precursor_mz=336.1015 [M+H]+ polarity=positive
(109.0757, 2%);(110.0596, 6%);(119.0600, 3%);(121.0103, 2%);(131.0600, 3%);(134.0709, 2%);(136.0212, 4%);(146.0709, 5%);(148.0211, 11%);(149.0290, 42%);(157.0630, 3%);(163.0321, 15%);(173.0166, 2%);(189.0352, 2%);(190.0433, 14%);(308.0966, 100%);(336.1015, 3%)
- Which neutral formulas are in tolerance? C11H20ClF2NO6 (-1.5 ppm), C12H21ClF3NO2S (+2.6 ppm), C16H13N7S (-3.3 ppm), C16H10FN7O (+3.4 ppm), C13H22NO5PS (-4.2 ppm); 43 CHNOPSFCl formulas within 5 ppm
- what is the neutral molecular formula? C16H13N7S
- Major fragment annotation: 190.0433 C9H8N3S+
- Neutral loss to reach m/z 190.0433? C7H6N4
- Structural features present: benzene ring, pyridine, thiazole
- Structure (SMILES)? c1sc(Nc2ncccc2C)nc1-c1cccc(-n2cnnn2)c1
- Which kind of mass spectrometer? Orbitrap ID-X
- Which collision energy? NCE 15/20/60 merged
